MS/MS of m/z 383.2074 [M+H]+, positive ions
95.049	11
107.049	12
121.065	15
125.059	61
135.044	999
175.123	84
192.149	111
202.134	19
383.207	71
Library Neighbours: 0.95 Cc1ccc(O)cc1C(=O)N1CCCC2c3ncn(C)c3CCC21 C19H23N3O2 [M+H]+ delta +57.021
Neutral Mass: 382.2005
Formula: C21H26N4O3
Smiles: COc1cccc(C(=O)NCC(=O)NCC2CCN(c3ccncc3)CC2)c1
Instrument: Orbitrap ID-X
Collision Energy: NCE 45%
